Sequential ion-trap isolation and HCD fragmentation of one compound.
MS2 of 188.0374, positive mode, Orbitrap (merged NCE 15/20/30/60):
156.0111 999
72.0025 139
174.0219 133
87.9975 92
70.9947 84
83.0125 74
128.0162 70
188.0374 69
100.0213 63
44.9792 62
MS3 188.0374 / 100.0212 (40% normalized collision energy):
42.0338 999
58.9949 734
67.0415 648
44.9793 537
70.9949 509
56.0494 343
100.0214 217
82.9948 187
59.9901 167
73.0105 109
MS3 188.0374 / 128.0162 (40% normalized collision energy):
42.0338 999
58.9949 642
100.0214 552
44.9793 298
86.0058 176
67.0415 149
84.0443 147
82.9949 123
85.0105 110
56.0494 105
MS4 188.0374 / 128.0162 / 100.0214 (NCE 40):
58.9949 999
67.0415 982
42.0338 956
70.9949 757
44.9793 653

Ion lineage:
C7H10NO3S+, minus C3H4O3 gives C4H6NS+
C7H10NO3S+, minus C2H4O2 gives C5H6NOS+, minus CO gives C4H6NS+
Question: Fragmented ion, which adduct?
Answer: [M+H]+
Question: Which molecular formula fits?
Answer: C7H9NO3S
Question: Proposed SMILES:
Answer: COCc1nc(C)c(C(=O)O)s1
